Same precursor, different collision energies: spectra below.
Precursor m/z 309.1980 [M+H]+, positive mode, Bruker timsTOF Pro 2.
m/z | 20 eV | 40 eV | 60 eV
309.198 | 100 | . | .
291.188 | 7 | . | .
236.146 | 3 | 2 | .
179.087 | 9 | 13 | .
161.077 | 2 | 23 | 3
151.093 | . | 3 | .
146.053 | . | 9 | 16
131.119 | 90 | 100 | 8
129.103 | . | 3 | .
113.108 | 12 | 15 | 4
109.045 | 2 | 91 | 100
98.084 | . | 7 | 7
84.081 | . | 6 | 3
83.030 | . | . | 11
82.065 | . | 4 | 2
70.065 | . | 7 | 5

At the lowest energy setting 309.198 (C17H26FN2O2+) is the base peak; at the highest, 109.045 (C7H6F+) is.
Question: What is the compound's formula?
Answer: C17H25FN2O2
Question: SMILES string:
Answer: CC(CC(=O)N1CCN(C)CC1CO)Cc1cccc(F)c1
